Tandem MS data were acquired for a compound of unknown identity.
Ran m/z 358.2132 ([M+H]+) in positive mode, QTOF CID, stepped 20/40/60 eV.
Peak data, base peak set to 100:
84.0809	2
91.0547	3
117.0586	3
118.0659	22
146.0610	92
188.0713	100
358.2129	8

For [M+H]+ the neutral molecule weighs 358.2132 - 1.0073 = 357.2059.
Formula: C20H27N3O3, +1.9 ppm, RDBE 9 (one of 41 candidates at 10 ppm).
Main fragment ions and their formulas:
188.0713 C11H10NO2+, loss of C9H18N2O
146.0610 C9H8NO+, loss of C11H20N2O2
118.0659 C8H8N+, loss of C12H20N2O3
117.0586 C8H7N+, loss of C12H21N2O3
Structural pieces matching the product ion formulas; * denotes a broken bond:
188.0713 *C(=O)c1ccc2c(c1)CCN2C(C)=O
118.0659 *c1ccc2c(c1)CCN2*
117.0586 *c1ccc2c(c1)CCN2*
The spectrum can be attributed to N-[1-(1-acetyl-2,3-dihydro-1H-indole-5-carbonyl)piperidin-3-yl]-2-methylpropanamide, C20H27N3O3, CC(=O)N1CCc2cc(C(=O)N3CCCC(NC(=O)C(C)C)C3)ccc21.
